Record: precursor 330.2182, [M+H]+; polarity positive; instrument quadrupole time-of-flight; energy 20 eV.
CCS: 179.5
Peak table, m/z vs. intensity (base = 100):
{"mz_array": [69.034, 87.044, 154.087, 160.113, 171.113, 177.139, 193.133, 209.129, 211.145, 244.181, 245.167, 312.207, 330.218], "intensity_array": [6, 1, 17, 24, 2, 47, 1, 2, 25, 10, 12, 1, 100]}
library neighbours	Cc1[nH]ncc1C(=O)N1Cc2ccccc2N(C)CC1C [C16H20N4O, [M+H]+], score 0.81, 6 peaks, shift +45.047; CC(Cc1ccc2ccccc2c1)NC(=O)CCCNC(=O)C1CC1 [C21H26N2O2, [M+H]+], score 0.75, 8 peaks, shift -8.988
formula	C19H27N3O2
fragments	211.145 C11H19N2O2+, 177.139 C11H17N2+, 160.113 C11H14N+
groups	amide; aniline nitrogen; benzene ring
smiles	CC1CN(C)c2ccccc2CN1C(=O)CCCNC(=O)C1CC1
name	N-[4-(1,3-dimethyl-2,3,4,5-tetrahydro-1H-1,4-benzodiazepin-4-yl)-4-oxobutyl]cyclopropanecarboxamide
